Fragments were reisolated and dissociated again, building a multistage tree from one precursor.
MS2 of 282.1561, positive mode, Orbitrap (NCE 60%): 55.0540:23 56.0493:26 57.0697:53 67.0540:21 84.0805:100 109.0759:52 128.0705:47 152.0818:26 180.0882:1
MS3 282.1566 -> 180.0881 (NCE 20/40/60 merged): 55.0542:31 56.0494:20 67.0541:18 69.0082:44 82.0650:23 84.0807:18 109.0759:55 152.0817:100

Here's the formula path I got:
C12H20N5O3+ -(C5H10O2)-> C7H10N5O+
What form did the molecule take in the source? [M+H]+. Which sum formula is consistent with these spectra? C12H19N5O3. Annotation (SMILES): CC(C)(C)n1nnc(C(=O)N2CCCCC2C(=O)O)n1.
